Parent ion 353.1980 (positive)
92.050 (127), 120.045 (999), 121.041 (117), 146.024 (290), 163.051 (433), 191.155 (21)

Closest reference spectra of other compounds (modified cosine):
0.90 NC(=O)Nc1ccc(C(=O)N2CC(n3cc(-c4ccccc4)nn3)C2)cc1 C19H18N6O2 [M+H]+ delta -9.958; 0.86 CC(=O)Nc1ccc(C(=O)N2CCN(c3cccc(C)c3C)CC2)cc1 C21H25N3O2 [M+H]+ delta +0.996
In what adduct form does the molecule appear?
[M+H]+
Based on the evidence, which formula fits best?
C20H24N4O2
What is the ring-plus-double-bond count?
11
Groups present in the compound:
amide, aniline nitrogen, urea, benzene ring, piperazine
Proposed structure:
Cc1cccc(N2CCN(C(=O)c3ccc(NC(N)=O)cc3)CC2)c1C
Instrument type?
Bruker timsTOF Pro 2
Collision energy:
40 eV
Collision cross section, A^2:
195.5
